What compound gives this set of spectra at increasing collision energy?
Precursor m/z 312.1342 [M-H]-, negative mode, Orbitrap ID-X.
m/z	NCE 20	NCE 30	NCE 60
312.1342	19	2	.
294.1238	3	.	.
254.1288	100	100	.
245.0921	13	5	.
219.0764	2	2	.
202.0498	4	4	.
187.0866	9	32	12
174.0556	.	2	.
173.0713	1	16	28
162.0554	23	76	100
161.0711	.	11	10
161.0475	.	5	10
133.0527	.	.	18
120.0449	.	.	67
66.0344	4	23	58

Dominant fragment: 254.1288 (C15H16N3O-) at low energy, 162.0554 (C9H8NO2-) at high energy.
fragments	254.1288 C15H16N3O-, 245.0921 C13H13N2O3-, 187.0866 C11H11N2O-, 173.0713 C10H9N2O-, 162.0554 C9H8NO2-, 161.0711 C9H9N2O-, 133.0527 C8H7NO-, 120.0449 C7H6NO-
formula	C17H19N3O3
smiles	O=C(COc1ccc2c(c1)NC(=O)CC2)NCCn1cccc1
